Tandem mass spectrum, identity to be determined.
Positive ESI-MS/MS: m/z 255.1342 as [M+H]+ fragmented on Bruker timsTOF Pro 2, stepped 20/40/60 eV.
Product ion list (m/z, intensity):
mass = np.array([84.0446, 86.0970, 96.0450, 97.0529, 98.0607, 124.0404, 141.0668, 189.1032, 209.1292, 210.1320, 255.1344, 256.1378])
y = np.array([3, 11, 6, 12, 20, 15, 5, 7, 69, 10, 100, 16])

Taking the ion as [M+H]+, the neutral mass is 255.1342 - 1.0073 = 254.1269 Da.
15 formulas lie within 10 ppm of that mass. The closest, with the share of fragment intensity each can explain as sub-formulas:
C12H18N2O4 +1.0 ppm, 81%
C7H19ClN6O2 +4.4 ppm, 46%
C10H23FN2S2 -6.9 ppm, 46%
C10H15FN6O -8.7 ppm, 74%
m/z 124.0404 fits C6H6NO2+ from C12H18N2O4 but has no sub-formula in C10H15FN6O.
C12H18N2O4 (+1.0 ppm, RDBE 5) gives the best fit to the product ions.
Interpreting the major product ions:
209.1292 C11H17N2O2+, loss of formic acid (or H2O + CO) (CH2O2)
189.1032 C11H13N2O+, loss of CH6O3
124.0404 C6H6NO2+, loss of C6H13NO2
98.0607 C5H8NO+, loss of C7H11NO3
97.0529 C5H7NO+, loss of C7H12NO3
96.0450 C5H6NO+, loss of C7H13NO3
86.0970 C5H12N+, loss of C7H7NO4
The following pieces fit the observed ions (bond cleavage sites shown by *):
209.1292 *C(NC(=O)c1oc(C)nc1C)C(C)(C)C
124.0404 *C(=O)c1oc(C)nc1C
98.0607 *c1oc(C)nc1C
97.0529 *c1oc(C)nc1C
Compound: Cc1nc(C)c(C(=O)NC(C(=O)O)C(C)(C)C)o1; Formula: C12H18N2O4
